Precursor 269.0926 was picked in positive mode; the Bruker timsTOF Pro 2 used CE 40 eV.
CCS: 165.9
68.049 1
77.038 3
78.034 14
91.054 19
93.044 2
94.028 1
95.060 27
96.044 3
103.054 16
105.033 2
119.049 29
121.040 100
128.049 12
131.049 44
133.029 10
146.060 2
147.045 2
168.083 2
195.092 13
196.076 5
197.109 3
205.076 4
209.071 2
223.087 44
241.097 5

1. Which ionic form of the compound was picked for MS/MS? [M+H]+
2. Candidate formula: C15H12N2O3
3. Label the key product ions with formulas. 223.087 C14H11N2O+; 131.049 C9H7O+; 121.040 C6H5N2O+
4. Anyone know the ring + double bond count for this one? 11
5. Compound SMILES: O=C1OC(C(=O)Nc2cccnc2)Cc2ccccc21
6. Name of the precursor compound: 1-oxo-N-(pyridin-3-yl)-3,4-dihydro-1H-2-benzopyran-3-carboxamide
